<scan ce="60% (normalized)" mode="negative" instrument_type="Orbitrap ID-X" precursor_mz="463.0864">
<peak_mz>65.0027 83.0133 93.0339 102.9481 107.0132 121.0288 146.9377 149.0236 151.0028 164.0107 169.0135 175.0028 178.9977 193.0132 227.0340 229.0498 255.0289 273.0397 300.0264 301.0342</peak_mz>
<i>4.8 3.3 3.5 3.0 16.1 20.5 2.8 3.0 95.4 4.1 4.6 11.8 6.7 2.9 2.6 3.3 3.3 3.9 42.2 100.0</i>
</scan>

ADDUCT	[M-H]-
NEUTRAL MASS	464.0955
DIAGNOSTIC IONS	151.0028 = flavonoid A-ring RDA ion (1,3A-)
FORMULA	C21H20O12
CLASS	Phenylpropanoids and polyketides > Flavonoids
NP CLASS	Shikimates and Phenylpropanoids / Flavonoids
GROUPS	phenol, alcohol, glycoside, benzene ring
SMILES	O=c1c(O)c(-c2ccc(O)c(O)c2)oc2cc(OC3OC(CO)C(O)C(O)C3O)cc(O)c12
NAME	Quercimeritrin
